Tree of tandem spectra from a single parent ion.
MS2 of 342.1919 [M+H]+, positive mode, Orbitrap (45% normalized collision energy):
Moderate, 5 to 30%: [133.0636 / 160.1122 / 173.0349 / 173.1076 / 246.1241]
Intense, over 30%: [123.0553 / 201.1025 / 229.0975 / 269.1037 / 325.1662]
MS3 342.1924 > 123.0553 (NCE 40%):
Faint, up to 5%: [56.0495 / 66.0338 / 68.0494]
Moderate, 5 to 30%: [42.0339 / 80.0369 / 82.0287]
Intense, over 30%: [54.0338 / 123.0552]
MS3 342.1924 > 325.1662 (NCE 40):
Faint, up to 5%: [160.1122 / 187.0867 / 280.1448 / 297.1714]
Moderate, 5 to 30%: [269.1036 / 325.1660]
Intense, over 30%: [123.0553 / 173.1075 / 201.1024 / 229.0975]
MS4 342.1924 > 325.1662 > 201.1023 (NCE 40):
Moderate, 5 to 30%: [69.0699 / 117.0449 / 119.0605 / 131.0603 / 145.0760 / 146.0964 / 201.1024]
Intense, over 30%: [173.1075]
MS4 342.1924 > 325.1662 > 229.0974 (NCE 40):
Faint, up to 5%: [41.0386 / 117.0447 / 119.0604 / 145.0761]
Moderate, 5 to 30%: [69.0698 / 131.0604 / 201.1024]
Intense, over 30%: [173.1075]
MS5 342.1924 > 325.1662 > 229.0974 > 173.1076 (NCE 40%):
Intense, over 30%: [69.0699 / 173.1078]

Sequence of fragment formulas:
C18H24N5O2+ -(C12H17N3O)-> C6H7N2O+
C18H24N5O2+ -(H3N)-> C18H21N4O2+ -(C6H8N2O)-> C12H13N2O+
C18H24N5O2+ -(H3N)-> C18H21N4O2+ -(C5H8N2)-> C13H13N2O2+ -(C2O2)-> C11H13N2+
Formula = C18H23N5O2
Smiles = Cc1cc(C(=O)Nc2ccc(C(N)=O)c(N3CCCCC3)c2)n(C)n1
